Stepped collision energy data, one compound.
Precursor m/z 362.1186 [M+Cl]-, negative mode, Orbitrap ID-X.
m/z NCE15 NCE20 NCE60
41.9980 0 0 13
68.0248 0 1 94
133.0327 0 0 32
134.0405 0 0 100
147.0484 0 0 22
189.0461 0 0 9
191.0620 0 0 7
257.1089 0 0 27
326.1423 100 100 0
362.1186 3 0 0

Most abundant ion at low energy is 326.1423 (C17H17FN5O-); at high energy it is 134.0405 (C8H5FN-).
1. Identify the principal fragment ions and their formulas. 326.1423 C17H17FN5O-; 257.1089 C15H14FN2O-; 134.0405 C8H5FN-; 133.0327 C8H4FN-; 68.0248 C2H2N3-; 41.9980 CNO-
2. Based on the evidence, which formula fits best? C17H18FN5O
3. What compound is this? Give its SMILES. n1ccn(CC2CCCN(C(=O)c3cc4cc(F)ccc4[nH]3)C2)n1
